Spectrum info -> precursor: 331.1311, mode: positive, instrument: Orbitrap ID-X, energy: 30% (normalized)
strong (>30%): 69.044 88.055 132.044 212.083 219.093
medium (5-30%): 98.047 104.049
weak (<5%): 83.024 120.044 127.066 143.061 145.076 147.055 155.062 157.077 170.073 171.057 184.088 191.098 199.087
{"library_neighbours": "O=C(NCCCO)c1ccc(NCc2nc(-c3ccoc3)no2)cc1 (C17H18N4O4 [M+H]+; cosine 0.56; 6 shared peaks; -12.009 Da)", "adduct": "[M+H]+", "formula": "C15H15FN6O2", "smiles": "Cc1noc(C2CC(F)CN2C(=O)Cn2nnc3ccccc32)n1"}
